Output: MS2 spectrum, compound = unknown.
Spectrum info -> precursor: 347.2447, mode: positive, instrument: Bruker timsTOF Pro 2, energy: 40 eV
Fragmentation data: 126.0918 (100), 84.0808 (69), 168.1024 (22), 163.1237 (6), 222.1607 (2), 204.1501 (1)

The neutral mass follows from [M+H]+ as 347.2447 - 1.0073 = 346.2374 Da.
Accurate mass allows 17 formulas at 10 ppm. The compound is C19H30N4O2 (+1.6 ppm, 7 rings plus double bonds).
Top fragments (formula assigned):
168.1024 C9H14NO2+, loss of C10H17N3
163.1237 C10H15N2+, loss of C9H16N2O2
126.0918 C7H12NO+, loss of C12H19N3O
84.0808 C5H10N+, loss of C14H21N3O2; tetrahydropyridinium (piperidine type)
Taken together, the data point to CC(=O)N1CCCCC1CC(=O)N1CCCC1c1c(C)nn(C)c1C (C19H30N4O2).
